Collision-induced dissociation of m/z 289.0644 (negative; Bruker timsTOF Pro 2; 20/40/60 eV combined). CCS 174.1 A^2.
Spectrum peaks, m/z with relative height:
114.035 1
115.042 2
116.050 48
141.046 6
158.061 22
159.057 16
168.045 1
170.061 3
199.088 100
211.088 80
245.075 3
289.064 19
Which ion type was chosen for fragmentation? [M-H]-
Empirical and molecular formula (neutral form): C14H14N2O3S
Can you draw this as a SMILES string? O=C(NC1(C(=O)O)CCSC1)c1cccc2cc[nH]c12
